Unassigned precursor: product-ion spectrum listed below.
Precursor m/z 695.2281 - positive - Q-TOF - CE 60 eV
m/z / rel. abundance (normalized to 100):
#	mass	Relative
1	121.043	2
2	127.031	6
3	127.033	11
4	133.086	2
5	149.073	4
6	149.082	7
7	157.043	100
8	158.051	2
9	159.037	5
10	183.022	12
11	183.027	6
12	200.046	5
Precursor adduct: [2M+H]+
Which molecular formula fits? C17H18FN3O2S
Proposed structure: O=C(NCC1(c2cccc(F)c2)CC1)Nc1nc2c(s1)COCC2
